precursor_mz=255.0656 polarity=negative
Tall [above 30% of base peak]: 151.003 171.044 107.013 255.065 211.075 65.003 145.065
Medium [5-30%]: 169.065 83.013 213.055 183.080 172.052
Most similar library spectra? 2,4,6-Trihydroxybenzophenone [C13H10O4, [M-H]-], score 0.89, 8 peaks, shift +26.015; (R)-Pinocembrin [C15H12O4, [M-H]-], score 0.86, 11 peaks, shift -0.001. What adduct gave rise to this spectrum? [M-H]-. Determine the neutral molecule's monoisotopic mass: 256.0736. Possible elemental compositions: C10H13ClN4O2 (+0.7 ppm), C10H12F4O3 (+2.4 ppm), C15H12O4 (-2.7 ppm), C6H14FN4O4P (-3.1 ppm); 14 CHNOPSFCl formulas within 5 ppm. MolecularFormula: C15H12O4. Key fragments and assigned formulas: 211.075 C14H11O2-; 151.003 C7H3O4-; 107.013 C6H3O2-. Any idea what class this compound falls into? Linear 1,3-diarylpropanoids. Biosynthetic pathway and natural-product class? Shikimates and Phenylpropanoids > Flavonoids > Chalcones. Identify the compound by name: Pinocembrin chalcone. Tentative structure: O=C(C=Cc1ccccc1)c1c(O)cc(O)cc1O. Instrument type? Orbitrap ID-X. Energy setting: NCE 45%.
